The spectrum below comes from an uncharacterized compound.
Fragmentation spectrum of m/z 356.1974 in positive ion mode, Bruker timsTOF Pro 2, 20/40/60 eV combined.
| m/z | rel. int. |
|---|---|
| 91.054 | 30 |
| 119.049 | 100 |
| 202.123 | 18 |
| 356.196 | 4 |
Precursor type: [M+H]+
What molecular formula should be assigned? C20H25N3O3
Proposed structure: Cc1ccc(C(=O)N2CCCCC2c2nnc(C3CCOCC3)o2)cc1
Q: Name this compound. 1-(4-methylbenzoyl)-2-[5-(oxan-4-yl)-1,3,4-oxadiazol-2-yl]piperidine
